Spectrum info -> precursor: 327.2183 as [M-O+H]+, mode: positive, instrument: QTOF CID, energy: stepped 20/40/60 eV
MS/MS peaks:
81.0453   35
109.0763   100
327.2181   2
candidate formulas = C19H26N4O2 (+1.1 ppm), C16H30ClF3N2 (+2.9 ppm), C11H30N6O4S (+3.0 ppm), C14H26F4N4O (+4.9 ppm), C19H31FO2S (+8.9 ppm); 33 CHNOPSFCl formulas within 10 ppm
formula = C19H26N4O2
precursor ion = C19H27N4O+
smiles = C1(CO)(NC(=O)NC(Cc2nccn2C)c2ccccc2)CCCC1
